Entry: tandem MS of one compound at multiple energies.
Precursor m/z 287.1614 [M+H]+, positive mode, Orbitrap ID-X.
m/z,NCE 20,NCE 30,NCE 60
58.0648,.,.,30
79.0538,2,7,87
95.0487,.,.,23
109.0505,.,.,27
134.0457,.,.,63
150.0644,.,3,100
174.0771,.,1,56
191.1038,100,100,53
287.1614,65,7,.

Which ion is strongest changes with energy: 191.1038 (C8H11N6+) at the low end, 150.0644 (C5H6N6+) at the high end.
Write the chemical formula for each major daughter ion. 191.1038 C8H11N6+; 174.0771 C8H8N5+; 150.0644 C5H6N6+; 134.0457 C5H4N5+; 95.0487 C6H7O+; 79.0538 C6H7+; 58.0648 C3H8N+
Formula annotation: C14H18N6O
What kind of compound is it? Nucleoside and nucleotide analogues / Cyclopentyl nucleosides
Proposed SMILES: c1nc2c(NC3CC3)nc(N)nc2n1C1C=CC(CO)C1
Proposed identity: abacavir
